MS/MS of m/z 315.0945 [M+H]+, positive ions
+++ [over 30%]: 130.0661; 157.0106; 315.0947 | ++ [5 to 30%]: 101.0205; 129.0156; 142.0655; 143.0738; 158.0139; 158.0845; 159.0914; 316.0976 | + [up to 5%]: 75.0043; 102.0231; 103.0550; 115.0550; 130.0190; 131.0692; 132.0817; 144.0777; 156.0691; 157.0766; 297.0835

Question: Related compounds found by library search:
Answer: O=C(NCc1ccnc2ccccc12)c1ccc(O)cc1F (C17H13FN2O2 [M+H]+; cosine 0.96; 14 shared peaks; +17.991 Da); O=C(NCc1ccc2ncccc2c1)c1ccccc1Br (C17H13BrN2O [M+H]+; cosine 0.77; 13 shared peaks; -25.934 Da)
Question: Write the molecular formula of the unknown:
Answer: C17H12F2N2O2
Question: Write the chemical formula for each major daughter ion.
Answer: 157.0106 C7H3F2O2+; 129.0156 C6H3F2O+; 101.0205 C5H3F2+
Question: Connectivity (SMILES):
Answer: O=C(NCc1ccnc2ccccc12)c1cc(F)c(O)c(F)c1
Question: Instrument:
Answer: Bruker timsTOF Pro 2
Question: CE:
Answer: stepped 20/40/60 eV
Question: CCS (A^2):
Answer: 174.6
